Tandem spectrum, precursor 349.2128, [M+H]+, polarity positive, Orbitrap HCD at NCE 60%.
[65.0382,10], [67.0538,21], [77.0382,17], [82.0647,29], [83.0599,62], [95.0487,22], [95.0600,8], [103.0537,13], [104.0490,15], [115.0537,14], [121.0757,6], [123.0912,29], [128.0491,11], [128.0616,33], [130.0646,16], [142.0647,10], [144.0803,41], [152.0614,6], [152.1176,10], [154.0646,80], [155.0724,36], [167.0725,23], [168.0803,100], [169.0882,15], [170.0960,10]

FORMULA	C20H24N6
FRAGMENTS	152.1176 C8H14N3+, 123.0912 C7H11N2+, 104.0490 C7H6N+, 83.0599 C4H7N2+, 82.0647 C5H8N+, 77.0382 C6H5+, 67.0538 C5H7+, 65.0382 C5H5+
DIAGNOSTIC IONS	77.0382 = phenyl
RDBE	12
SMILES	Cn1ccnc1C1CCN(Cc2nnn(-c3ccccc3)c2C2CC2)C1
